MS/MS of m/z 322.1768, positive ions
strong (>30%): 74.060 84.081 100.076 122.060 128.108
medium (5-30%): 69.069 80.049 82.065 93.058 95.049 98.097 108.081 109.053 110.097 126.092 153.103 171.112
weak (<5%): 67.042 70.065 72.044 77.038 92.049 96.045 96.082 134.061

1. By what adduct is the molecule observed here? [M+H]+
2. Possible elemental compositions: C16H23N3O4 (+2.1 ppm), C19H22F3N (-2.8 ppm), C17H24FN3S (+6.3 ppm), C16H24ClN5 (-7.8 ppm), C11H21F2N7O2 (-9.2 ppm); 26 CHNOPSFCl formulas within 10 ppm
3. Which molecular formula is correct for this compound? C16H23N3O4
4. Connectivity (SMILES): COc1ccc(NC(=O)C(=O)NC2CCN(CCO)CC2)cc1
5. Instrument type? Bruker timsTOF Pro 2
6. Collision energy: 60 eV
7. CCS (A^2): 185.0
